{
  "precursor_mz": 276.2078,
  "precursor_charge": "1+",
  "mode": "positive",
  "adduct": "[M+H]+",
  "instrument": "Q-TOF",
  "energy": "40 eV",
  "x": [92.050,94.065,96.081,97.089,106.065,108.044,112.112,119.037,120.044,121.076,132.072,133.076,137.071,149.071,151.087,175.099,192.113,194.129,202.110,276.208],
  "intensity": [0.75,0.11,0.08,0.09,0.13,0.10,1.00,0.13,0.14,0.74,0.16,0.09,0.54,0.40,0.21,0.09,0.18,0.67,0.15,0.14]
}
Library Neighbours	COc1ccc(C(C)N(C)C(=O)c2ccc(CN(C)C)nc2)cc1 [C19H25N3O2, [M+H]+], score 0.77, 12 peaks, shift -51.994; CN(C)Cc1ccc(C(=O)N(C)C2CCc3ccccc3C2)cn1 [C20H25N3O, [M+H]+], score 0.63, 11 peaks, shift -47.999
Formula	C16H25N3O
Groups	amide; tertiary amine; pyridine
Smiles	CC(N(C)C(=O)c1ccc(CN(C)C)nc1)C1(C)CC1
